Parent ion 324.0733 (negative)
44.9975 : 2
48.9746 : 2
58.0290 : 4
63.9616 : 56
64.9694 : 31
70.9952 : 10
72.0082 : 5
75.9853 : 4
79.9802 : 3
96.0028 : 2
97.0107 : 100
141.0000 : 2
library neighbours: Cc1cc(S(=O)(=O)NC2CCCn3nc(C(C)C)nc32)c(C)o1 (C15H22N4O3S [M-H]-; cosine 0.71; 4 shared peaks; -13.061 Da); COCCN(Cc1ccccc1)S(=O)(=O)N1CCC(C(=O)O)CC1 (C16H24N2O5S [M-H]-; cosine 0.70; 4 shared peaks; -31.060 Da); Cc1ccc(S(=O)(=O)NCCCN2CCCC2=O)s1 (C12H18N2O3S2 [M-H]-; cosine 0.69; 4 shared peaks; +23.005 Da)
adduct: [M-H]-
formula: C15H19NO3S2
smiles: Cc1ccsc1C(O)CNS(=O)(=O)CCc1ccccc1
instrument: Orbitrap ID-X
collision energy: NCE 60%
